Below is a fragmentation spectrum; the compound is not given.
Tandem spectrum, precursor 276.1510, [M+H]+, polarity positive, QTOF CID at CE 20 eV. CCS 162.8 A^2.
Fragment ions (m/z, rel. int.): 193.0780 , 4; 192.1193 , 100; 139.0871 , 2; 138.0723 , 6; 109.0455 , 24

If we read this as [M+H]+, the neutral should be 276.1510 - 1.0073 = 275.1437 Da.
12 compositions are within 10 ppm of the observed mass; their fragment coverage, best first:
C15H18FN3O +1.2 ppm, 100%
C8H15F2N9 +6.8 ppm, 96%
C10H21N5O2S +7.7 ppm, 75%
C12H19F2N3O2 -2.9 ppm, 24%
C13H23FNO2P -4.8 ppm, 22%
Looks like C15H18FN3O is the answer: fragments fit, +1.2 ppm, RDBE 8.
Diagnostic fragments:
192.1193 C12H15FN+, loss of C3H4N2O
138.0723 C8H9FN+, loss of C7H10N2O
109.0455 C7H6F+, loss of C8H13N3O; fluorobenzyl
Annotated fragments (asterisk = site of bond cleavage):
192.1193 *CN(Cc1ccc(F)cc1)CC1CC1
109.0455 *Cc1ccc(F)cc1
All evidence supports C15H18FN3O with the connectivity Cc1nnc(CN(Cc2ccc(F)cc2)CC2CC2)o1.
